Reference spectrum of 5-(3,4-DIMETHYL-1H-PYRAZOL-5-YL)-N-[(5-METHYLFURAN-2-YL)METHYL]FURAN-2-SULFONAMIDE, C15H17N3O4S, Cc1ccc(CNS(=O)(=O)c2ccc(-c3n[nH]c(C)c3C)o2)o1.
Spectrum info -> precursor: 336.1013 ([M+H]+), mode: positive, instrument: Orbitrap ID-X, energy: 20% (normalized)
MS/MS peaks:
ProductMz, Height, Ion
225.0332, 100, C9H9N2O3S+
254.0597, 89, C10H12N3O3S+
95.0490, 52, C6H7O+
177.0661, 29, 
242.0597, 6, C9H12N3O3S+
133.0762, 4, C8H9N2+
163.0867, 2, C9H11N2O+
